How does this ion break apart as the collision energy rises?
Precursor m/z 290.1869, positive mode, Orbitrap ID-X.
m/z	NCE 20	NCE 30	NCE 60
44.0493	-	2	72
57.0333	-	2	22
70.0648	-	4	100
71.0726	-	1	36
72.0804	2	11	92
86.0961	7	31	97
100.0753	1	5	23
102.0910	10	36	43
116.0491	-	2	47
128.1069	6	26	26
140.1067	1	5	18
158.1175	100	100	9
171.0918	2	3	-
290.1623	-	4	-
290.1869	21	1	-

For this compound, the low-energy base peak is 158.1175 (C8H16NO2+) and the high-energy base peak is 70.0648 (C4H8N+).
1. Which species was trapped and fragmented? [M+H]+
2. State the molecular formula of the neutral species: C16H23N3O2
3. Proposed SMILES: CC1COCC(CO)(CNCc2ccc(C#N)cc2)N1C
